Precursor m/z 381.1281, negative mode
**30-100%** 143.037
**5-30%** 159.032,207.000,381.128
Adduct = [M-H]-
Candidate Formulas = C21H22N2O3S (+0.7 ppm), C26H19FO2 (-4.0 ppm), C17H21F2N4O2P (-4.3 ppm), C9H19F5N8OS (+8.1 ppm), C12H25F3N2O6S (-8.3 ppm); 125 CHNOPSFCl formulas within 10 ppm
Formula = C21H22N2O3S
Precursor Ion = C21H21N2O3S-
Fragments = 207.000 C9H5NO3S-; 143.037 C9H5NO-
Smiles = O=c1ccc2cc(S(=O)(=O)N3CCCCC3Cc3ccccc3)ccc2[nH]1
Instrument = Bruker timsTOF Pro 2
Collision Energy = 40 eV
Ccs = 192.4
